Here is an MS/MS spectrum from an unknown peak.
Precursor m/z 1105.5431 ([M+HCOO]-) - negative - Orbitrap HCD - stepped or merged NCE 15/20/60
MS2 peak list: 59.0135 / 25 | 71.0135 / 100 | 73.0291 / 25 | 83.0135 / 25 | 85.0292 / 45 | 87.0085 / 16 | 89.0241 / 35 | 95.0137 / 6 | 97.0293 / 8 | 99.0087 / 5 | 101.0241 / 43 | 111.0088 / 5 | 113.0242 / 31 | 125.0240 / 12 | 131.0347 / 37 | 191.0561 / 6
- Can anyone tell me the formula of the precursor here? C53H85O24-
- What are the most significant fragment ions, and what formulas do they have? 131.0347 C5H7O4-, 113.0242 C5H5O3-, 101.0241 C4H5O3-, 89.0241 C3H5O3-, 85.0292 C4H5O2-, 83.0135 C4H3O2-, 71.0135 C3H3O2-, 59.0135 C2H3O2-
- Neutral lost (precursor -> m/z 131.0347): C48H78O20
- What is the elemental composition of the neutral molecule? C52H84O22
- Double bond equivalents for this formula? 11
- Give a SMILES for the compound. CC1(C)CCC2(C(=O)O)C(O)CC3(C)C(=CCC4C5(C)CCC(OC6OC(COC7OCC(O)C(O)C7OC7OCC(O)C(O)C7O)C(O)C(O)C6OC6OC(CO)C(O)C(O)C6O)C(C)(C)C5CCC43C)C2C1
